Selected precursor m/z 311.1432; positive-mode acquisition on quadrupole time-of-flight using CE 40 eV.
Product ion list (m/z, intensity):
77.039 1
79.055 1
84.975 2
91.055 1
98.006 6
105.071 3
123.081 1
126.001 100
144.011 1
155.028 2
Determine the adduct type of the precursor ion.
[M+H]+
Monoisotopic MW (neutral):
310.1351
Formula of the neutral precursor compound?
C15H22N2O3S
State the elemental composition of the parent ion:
C15H23N2O3S+
SMILES:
s1cc(C(=O)N2CCC3(CC2)C(O)CC3OCC)nc1C
